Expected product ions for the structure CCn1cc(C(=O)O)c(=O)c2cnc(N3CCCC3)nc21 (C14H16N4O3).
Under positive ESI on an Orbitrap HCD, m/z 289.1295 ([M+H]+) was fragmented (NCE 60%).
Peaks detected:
[261.0982, 100] (C12H13N4O3+)
[243.0876, 52] (C12H11N4O2+)
[289.1299, 32] (C14H17N4O3+)
[219.0513, 21] (C9H7N4O3+)
[215.0928, 13] (C11H11N4O+)
[173.0457, 12] (C8H5N4O+)
[187.0977, 11] (C10H11N4+)
[201.0406, 8] (C9H5N4O2+)
[70.0650, 7] (C4H8N+)
[146.0710, 6] (C8H8N3+)
[241.0723, 6] (C12H9N4O2+)
[271.1193, 4] (C14H15N4O2+)
[213.0770, 4] (C11H9N4O+)
[192.0400, 3] (C8H6N3O3+)
[207.0511, 3]
[118.0397, 3]
